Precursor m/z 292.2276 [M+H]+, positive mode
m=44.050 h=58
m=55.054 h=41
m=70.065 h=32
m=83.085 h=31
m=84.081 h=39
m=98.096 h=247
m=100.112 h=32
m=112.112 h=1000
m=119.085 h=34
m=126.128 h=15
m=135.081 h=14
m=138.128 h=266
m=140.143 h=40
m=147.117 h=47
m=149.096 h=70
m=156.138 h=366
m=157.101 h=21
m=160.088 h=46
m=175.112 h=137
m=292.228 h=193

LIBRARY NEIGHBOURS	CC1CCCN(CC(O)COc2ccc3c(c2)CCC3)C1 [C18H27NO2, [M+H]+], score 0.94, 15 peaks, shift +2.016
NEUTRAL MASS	291.2198
FORMULA	C18H29NO2
FRAGMENTS	175.112 C12H15O+; 156.138 C9H18NO+; 149.096 C10H13O+; 147.117 C11H15+; 138.128 C9H16N+; 112.112 C7H14N+; 98.096 C6H12N+; 44.050 C2H6N+
SMILES	Cc1cc(C)c(C)c(OCC(O)CN2CCCCC2C)c1
INSTRUMENT	Orbitrap ID-X
COLLISION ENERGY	45% (normalized)
